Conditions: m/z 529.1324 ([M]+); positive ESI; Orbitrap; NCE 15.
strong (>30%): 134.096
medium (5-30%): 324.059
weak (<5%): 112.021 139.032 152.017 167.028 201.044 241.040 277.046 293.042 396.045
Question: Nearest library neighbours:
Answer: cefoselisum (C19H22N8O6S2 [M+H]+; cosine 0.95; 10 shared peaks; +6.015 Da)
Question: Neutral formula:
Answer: C23H25N6O5S2+
Question: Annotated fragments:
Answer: 167.028 C7H7N2OS+; 134.096 C9H12N+
Question: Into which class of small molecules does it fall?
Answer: Lactams
Question: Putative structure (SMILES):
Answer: CON=C(C(=O)NC1C(=O)N2C(C(=O)O)=C(C[n+]3cccc4c3CCCC4)CSC12)c1csc(N)n1
Question: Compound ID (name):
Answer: Cefquinome
